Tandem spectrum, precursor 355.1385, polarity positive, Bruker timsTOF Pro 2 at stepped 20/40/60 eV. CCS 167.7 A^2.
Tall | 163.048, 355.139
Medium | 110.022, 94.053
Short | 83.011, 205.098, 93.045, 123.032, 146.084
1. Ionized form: [M+H]+
2. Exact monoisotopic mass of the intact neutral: 354.1304
3. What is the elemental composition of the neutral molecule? C16H17F3N4O2
4. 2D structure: Cc1c(NCc2ccn(CC(F)(F)F)n2)cccc1N1CCOC1=O
